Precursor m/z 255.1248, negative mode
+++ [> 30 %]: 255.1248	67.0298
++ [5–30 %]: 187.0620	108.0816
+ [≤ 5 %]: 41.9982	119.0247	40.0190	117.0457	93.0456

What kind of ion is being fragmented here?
[M-H]-
What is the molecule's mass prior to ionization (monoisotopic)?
256.1324
Possible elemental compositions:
C14H16N4O (-1.3 ppm), C6H18ClFN8 (-2.4 ppm), C11H22F2O2S (+4.8 ppm); 8 CHNOPSFCl formulas within 5 ppm
Proposed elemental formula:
C14H16N4O
Exercise: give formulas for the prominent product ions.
187.0620 C9H7N4O-; 67.0298 C3H3N2-; 41.9982 CNO-
Any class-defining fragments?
41.9982 = cyanate
Suggested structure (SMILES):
O=C(Nc1ccncc1)c1ccnn1C1CCCC1
Instrument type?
Orbitrap ID-X
Which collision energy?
stepped or merged NCE 20/45/60
